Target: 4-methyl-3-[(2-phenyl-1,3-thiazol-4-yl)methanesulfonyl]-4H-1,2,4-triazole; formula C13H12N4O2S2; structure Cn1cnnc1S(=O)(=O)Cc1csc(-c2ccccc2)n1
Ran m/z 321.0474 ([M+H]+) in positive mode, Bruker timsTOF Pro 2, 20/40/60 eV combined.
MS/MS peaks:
+++ (>30%):
174.038; 257.087
++ (5-30%):
70.996; 104.050; 121.064; 321.048
+ (<5%):
120.057; 154.044; 199.033; 216.060; 224.107
CCS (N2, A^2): 165.5
